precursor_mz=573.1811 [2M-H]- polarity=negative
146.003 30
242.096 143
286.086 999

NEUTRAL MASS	287.0940
FORMULA	C11H17N3O4S
FRAGMENTS	286.086 C11H16N3O4S-; 242.096 C10H16N3O2S-; 146.003 C3H4N3O2S-
GROUPS	carboxylic acid, sulfonamide, pyrrolidine, imidazole
SMILES	C1N(S(=O)(=O)c2c[nH]cn2)CCC1(C(=O)O)C(C)C
NAME	1-(1H-imidazole-4-sulfonyl)-3-(propan-2-yl)pyrrolidine-3-carboxylic acid
INSTRUMENT	Bruker timsTOF Pro 2
COLLISION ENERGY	40 eV
CCS	222.5
